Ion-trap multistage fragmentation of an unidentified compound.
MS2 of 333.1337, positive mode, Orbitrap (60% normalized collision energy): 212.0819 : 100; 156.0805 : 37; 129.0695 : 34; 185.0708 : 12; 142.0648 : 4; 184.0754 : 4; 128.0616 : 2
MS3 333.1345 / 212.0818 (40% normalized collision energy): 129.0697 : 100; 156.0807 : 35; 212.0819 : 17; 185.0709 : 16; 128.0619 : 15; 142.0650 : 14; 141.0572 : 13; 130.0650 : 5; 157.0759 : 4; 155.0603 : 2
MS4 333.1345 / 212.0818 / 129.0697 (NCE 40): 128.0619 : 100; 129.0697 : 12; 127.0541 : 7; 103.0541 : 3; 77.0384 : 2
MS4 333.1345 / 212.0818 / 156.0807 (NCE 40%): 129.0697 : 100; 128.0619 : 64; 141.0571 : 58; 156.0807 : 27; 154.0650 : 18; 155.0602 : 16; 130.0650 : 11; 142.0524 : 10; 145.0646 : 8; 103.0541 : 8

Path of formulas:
C19H17N4O2+, minus C7H7NO gives C12H10N3O+, minus CN2O gives C11H10N+
What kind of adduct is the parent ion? [M+H]+. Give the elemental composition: C19H16N4O2. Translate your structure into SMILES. Cc1ccc2ncc3c(=O)n(CC(=O)Nc4ccccc4)[nH]c3c2c1. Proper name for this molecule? 2-{8-METHYL-3-OXO-2H,3H,5H-PYRAZOLO[4,3-C]QUINOLIN-2-YL}-N-PHENYLACETAMIDE.
